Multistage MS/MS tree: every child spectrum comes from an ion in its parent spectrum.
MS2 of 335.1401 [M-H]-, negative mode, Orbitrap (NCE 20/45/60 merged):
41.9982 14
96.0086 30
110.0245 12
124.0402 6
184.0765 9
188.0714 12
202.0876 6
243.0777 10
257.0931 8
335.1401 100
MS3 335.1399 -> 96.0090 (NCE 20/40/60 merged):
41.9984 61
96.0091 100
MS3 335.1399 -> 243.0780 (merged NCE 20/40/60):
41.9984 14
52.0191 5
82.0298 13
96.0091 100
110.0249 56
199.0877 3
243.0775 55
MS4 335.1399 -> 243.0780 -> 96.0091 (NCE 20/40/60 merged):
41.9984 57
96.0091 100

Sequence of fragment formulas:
C20H19N2O3- -(C16H17NO)-> C4H2NO2-
C20H19N2O3- -(C7H8)-> C13H11N2O3- -(C9H9NO)-> C4H2NO2-
What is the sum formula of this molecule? C20H20N2O3. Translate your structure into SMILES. Cc1cccc(NC(=O)CN2C(=O)C3C4C=CC(C5CC45)C3C2=O)c1.
